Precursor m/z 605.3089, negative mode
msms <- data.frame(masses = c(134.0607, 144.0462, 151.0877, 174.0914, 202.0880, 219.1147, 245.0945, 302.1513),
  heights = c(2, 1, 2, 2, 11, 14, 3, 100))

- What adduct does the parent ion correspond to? [2M-H]-
- Based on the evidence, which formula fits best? C16H21N3O3
- MS2 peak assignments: 302.1513 C16H20N3O3-; 219.1147 C12H15N2O2-; 202.0880 C12H12NO2-
- Elucidated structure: CCC1Oc2cc(C(C)NC(=O)NC3CC3)ccc2NC1=O
- Instrument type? Bruker timsTOF Pro 2
- Which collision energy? stepped 20/40/60 eV
- Collision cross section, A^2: 251.9
